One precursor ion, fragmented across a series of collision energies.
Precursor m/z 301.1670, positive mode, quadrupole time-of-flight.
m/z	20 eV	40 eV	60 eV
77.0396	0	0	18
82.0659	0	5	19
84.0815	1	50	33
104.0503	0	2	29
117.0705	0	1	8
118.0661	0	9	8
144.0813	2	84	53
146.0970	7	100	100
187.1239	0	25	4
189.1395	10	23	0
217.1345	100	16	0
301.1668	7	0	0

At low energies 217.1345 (C13H17N2O+) dominates the spectrum; 146.0970 (C10H12N+) does so at high energies.
ADDUCT	[M+H]+
FORMULA	C16H20N4O2
SMILES	Cc1nnc(CN(C)C2CCCN(c3ccccc3)C2=O)o1
NAME	3-{methyl[(5-methyl-1,3,4-oxadiazol-2-yl)methyl]amino}-1-phenylpiperidin-2-one
